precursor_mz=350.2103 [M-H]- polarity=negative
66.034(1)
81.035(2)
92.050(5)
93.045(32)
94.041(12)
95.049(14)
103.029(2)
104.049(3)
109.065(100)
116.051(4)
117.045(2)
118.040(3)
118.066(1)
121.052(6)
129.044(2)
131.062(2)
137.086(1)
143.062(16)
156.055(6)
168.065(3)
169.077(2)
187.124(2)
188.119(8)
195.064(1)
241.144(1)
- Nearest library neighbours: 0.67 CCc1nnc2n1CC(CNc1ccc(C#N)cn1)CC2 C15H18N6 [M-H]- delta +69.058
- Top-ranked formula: C19H25N7
- Substructures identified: tertiary amine; pyridine; pyrazole
- Which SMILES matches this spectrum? N1(Cc2n[nH]c(CC)n2)Cc2cnn(-c3ccncc3)c2CC(C)(C)C1
- Instrument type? Bruker timsTOF Pro 2
- Energy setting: 60 eV
- Collision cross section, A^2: 194.3
